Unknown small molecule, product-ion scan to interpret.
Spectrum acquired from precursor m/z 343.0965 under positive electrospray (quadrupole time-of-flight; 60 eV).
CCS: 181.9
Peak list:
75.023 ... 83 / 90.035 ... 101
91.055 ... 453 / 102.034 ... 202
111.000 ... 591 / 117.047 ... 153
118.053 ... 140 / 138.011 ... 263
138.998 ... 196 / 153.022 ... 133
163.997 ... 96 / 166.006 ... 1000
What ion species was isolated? [M+H]+
Elemental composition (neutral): C17H15ClN4O2
Substructures: amide, aniline nitrogen, benzene ring, aryl chloride
Output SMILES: NC(=O)c1cc(Cl)ccc1NCc1nnc(Cc2ccccc2)o1
